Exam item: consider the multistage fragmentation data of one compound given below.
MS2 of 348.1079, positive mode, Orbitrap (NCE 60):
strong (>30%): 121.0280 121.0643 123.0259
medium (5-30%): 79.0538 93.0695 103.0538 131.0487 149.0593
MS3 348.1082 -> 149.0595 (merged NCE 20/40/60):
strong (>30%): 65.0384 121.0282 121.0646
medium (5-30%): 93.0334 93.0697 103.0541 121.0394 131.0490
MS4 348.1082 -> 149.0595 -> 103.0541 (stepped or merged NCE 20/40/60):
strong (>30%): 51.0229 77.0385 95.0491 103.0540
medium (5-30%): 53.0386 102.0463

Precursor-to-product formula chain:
C18H22NO2S2+ -(C9H13NS2)-> C9H9O2+ -(CH2O2)-> C8H7+
Adduct: [M+H]+
Formula: C18H21NO2S2
Smiles: CCOc1ccccc1C(=O)N1CCSC(c2cccs2)CC1
